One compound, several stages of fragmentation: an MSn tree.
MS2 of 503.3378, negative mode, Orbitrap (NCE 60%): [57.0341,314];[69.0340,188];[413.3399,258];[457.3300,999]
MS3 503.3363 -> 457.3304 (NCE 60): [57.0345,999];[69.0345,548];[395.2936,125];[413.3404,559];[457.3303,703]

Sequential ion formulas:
C30H47O6- -(CH2O2)-> C29H45O4-
Question: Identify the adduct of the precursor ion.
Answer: [M+HCOO]-
Question: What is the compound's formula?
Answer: C29H46O4
Question: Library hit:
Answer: Platanic acid
Question: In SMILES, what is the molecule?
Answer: CC(=O)C1CCC2(C(=O)O)CCC3(C)C(CCC4C5(C)CCC(O)C(C)(C)C5CCC43C)C12
